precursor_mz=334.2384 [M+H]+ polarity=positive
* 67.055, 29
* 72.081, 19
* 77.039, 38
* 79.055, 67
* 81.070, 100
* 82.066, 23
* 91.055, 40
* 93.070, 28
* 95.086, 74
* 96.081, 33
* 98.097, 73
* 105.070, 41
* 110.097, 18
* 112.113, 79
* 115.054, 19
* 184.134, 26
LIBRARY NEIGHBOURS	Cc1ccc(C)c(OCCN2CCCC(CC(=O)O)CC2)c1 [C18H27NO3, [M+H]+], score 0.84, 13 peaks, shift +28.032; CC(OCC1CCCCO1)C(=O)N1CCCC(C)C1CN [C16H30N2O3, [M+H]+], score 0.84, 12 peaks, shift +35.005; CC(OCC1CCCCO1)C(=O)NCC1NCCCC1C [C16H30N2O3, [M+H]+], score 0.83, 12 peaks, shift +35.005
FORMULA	C20H31NO3
FRAGMENTS	112.113 C7H14N+; 98.097 C6H12N+; 95.086 C7H11+; 81.070 C6H9+; 79.055 C6H7+
DIAGNOSTIC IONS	91.055 = benzyl/tropylium; 77.039 = phenyl
SMILES	Cc1cc(OCCN2CCCC(CC(=O)O)CC2)ccc1C(C)C
INSTRUMENT	Bruker timsTOF Pro 2
COLLISION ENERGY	60 eV
CCS	188.0
